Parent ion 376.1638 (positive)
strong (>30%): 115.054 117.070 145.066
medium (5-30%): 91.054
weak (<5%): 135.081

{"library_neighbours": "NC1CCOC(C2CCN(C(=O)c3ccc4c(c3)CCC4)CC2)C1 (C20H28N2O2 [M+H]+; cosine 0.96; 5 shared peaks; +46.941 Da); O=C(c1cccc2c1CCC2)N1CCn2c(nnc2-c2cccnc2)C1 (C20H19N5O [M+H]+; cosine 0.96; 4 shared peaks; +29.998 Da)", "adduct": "[M+H]+", "neutral_mass": "375.1558", "formula": "C20H20F3N3O", "rdbe": "11", "smiles": "O=C(c1ccc2c(c1)CCC2)N1CCN(c2ccc(C(F)(F)F)cn2)CC1", "instrument": "Bruker timsTOF Pro 2", "collision_energy": "60 eV", "ccs": "185.3"}
